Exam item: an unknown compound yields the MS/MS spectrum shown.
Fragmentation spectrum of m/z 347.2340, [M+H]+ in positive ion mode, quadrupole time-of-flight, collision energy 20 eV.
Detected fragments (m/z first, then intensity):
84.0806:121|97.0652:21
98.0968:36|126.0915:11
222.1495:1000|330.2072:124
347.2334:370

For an [M+H]+ ion, the uncharged species has mass 347.2340 - 1.0073 = 346.2267 Da.
Within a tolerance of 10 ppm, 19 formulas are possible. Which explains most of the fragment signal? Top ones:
C13H30N8OS +1.1 ppm, 100%
C20H30N2O3 +3.1 ppm, 100%
C15H31ClN6O +5.6 ppm, 100%
Parsimony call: C20H30N2O3 (+3.1 ppm, RDBE 7) beats C13H30N8OS, which covers the fragments equally but needs more heteroatom kinds.
Formulas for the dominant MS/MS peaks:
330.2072 C20H28NO3+, loss of ammonia (H3N)
222.1495 C13H20NO2+, loss of C7H11NO
98.0968 C6H12N+, loss of C14H19NO3
84.0806 C5H10N+, loss of C15H21NO3; tetrahydropyridinium (piperidine type)
Assign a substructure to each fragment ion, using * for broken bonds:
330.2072 *CC1(C(=O)N2CCC(Oc3ccccc3OCC)CC2)CCCC1
222.1495 *N1CCC(Oc2ccccc2OCC)CC1
98.0968 *C1(CN)CCCC1
84.0806 *C1CCN(*)CC1
Assigned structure c1(OC2CCN(C(=O)C3(CN)CCCC3)CC2)ccccc1OCC; molecular formula C20H30N2O3.
